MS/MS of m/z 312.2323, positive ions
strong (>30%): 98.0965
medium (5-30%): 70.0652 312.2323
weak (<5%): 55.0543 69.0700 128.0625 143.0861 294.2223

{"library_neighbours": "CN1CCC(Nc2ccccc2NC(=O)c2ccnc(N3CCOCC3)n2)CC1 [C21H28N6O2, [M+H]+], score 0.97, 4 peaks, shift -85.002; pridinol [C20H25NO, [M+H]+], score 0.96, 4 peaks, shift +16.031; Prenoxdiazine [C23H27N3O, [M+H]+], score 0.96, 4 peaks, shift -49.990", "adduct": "[M+H]+", "neutral_mass": "311.2249", "formula": "C21H29NO", "name": "biperiden", "smiles": "C1C2C=CC(C2)C1C(O)(CCN1CCCCC1)c1ccccc1", "instrument": "Orbitrap ID-X", "collision_energy": "merged NCE 20/30/60"}
